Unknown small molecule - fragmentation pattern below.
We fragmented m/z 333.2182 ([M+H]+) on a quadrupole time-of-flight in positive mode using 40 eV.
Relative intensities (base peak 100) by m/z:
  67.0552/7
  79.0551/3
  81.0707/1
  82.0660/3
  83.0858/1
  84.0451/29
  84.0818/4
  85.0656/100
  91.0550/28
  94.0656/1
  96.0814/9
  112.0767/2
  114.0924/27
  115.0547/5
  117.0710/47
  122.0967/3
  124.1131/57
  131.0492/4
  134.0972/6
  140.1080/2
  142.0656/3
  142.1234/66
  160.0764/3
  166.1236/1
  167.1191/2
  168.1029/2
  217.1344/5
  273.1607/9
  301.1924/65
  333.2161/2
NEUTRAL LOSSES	CH4O (methanol) to 301.1924
FORMULA	C19H28N2O3
NAME	N-(1-methoxy-3-phenylpropan-2-yl)-6-methyl-5-oxa-8-azaspiro[3.5]nonane-8-carboxamide
SMILES	COCC(Cc1ccccc1)NC(=O)N1CC(C)OC2(CCC2)C1
